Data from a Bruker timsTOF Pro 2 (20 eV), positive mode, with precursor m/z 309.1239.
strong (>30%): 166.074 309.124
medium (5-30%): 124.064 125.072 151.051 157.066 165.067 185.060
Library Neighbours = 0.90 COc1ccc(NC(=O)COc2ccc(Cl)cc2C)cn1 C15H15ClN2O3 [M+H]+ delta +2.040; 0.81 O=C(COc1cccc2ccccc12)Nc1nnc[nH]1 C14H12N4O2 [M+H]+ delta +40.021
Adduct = [M+H]+
Neutral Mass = 308.1161
Formula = C18H16N2O3
Fragments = 185.060 C12H9O2+; 166.074 C8H10N2O2+; 125.072 C6H9N2O+
Smiles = COc1ccc(NC(=O)COc2cccc3ccccc23)cn1
